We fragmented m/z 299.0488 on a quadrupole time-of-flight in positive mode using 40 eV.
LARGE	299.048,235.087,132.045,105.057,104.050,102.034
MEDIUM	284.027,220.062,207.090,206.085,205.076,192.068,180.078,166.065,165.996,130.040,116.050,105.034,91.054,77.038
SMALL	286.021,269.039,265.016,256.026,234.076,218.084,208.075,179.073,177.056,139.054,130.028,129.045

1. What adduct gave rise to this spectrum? [M+H-NH3]+
2. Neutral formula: C15H13N3O3S
3. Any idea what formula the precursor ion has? C15H11N2O3S+
4. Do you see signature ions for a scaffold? 105.034 = benzoyl, 77.038 = phenyl
5. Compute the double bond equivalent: 11
6. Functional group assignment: amide, aniline nitrogen, nitrile, sulfonamide, benzene ring
7. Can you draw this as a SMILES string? c1cccc(C(N)=O)c1N(C)S(=O)(=O)c1ccccc1C#N
